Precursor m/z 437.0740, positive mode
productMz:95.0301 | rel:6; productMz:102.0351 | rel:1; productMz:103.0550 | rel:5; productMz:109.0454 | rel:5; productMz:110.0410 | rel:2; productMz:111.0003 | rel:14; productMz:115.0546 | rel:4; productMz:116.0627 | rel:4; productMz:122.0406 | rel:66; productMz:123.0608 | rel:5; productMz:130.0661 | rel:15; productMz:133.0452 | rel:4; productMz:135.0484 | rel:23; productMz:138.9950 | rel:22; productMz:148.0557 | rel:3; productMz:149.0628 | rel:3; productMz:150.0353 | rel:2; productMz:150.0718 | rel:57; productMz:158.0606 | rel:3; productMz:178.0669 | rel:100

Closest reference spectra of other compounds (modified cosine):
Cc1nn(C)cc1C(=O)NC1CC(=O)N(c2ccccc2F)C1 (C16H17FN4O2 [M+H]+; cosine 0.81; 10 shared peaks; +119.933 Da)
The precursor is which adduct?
[M+H]+
Formula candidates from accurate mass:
C20H18ClFN2O4S (+1.7 ppm), C13H20ClF6O5P (+6.0 ppm), C13H19ClF2N2O10 (-6.7 ppm); 348 CHNOPSFCl formulas within 10 ppm
What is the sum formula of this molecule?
C20H18ClFN2O4S
What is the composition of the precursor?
C20H19ClFN2O4S+
Any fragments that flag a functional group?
109.0454 = fluorobenzyl
Substructures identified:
amide, lactam, sulfone, benzene ring, aryl fluoride, aryl chloride
Elucidated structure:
O=C1CC(NC(=O)C2(S(=O)(=O)c3ccc(Cl)cc3)CC2)CN1c1ccccc1F
MS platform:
Bruker timsTOF Pro 2
Collision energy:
60 eV
CCS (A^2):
198.7
